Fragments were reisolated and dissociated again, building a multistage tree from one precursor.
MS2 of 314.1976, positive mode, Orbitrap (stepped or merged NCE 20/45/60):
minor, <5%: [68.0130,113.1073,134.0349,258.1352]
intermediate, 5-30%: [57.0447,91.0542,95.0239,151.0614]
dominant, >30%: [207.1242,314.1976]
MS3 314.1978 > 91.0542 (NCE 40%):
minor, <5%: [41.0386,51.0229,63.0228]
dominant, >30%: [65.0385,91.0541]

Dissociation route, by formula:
C17H24N5O+ -(C10H17N5O)-> C7H7+
{"adduct": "[M+H]+", "formula": "C17H23N5O", "smiles": "CCCCN(C)c1ncc(C(=O)NCc2ccccc2)c(N)n1", "name": "4-AMINO-N-BENZYL-2-[BUTYL(METHYL)AMINO]PYRIMIDINE-5-CARBOXAMIDE"}
